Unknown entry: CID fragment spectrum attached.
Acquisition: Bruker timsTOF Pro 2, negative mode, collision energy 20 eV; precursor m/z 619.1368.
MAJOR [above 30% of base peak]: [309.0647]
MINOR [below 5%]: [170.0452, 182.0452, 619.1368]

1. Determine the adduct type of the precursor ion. [2M-H]-
2. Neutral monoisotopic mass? 310.0720
3. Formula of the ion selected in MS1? C28H29Cl2N4O8-
4. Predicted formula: C14H15ClN2O4
5. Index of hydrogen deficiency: 8
6. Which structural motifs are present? carboxylic acid, amide, lactam, benzene ring, aryl chloride
7. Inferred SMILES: C(=O)(O)CCNC(=O)C1CC(=O)N(c2ccc(Cl)cc2)C1
